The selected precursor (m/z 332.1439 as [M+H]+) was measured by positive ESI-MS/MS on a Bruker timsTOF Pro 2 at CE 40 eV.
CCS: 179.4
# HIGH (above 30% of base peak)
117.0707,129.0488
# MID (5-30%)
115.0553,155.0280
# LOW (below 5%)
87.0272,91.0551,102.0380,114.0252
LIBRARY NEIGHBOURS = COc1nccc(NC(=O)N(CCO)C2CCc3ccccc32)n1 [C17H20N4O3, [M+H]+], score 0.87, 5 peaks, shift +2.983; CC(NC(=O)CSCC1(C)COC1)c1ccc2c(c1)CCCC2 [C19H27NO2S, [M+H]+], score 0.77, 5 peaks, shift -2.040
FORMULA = C17H21N3O2S
SMILES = CCc1cnc(NC(=O)N(CCO)C2CCc3ccccc32)s1
